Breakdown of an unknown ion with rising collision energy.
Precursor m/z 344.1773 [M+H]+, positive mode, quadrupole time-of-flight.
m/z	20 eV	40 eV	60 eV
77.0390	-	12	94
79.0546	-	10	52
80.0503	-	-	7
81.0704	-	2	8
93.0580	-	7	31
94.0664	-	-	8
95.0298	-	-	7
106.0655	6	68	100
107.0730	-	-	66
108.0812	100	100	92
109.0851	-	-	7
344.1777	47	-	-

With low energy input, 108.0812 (C7H10N+) is the prominent product ion; with high energy input, 106.0655 (C7H8N+) is.
1. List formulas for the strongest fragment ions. 108.0812 C7H10N+, 107.0730 C7H9N+, 106.0655 C7H8N+, 79.0546 C6H7+, 77.0390 C6H5+
2. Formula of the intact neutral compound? C19H22FN3O2
3. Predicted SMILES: Cc1cncc(CN2CCN(C(=O)COc3ccc(F)cc3)CC2)c1
4. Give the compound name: 2-(4-fluorophenoxy)-1-{4-[(5-methylpyridin-3-yl)methyl]piperazin-1-yl}ethan-1-one
